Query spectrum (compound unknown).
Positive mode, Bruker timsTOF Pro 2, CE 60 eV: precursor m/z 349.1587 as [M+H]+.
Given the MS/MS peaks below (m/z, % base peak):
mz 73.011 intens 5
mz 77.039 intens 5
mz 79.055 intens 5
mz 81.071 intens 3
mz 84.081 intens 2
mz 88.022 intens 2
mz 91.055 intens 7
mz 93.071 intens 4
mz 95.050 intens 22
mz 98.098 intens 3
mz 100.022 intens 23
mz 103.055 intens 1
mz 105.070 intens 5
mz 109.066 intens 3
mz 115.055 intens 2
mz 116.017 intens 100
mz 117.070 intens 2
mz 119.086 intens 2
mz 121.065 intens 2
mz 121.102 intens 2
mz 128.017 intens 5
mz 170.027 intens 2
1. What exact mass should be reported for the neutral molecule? 348.1508
2. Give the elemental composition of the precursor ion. C18H25N2O3S+
3. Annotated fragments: 128.017 C5H6NOS+; 116.017 C4H6NOS+; 105.070 C8H9+; 100.022 C4H6NS+; 95.050 C6H7O+; 91.055 C7H7+; 79.055 C6H7+; 77.039 C6H5+
4. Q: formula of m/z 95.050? C6H7O+
5. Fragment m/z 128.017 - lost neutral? C13H19NO2
6. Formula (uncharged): C18H24N2O3S
7. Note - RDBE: 8
8. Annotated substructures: amide; furan; thiazole
9. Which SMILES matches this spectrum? Cc1ccc(C2CCCCCN2C(=O)CCn2c(C)csc2=O)o1
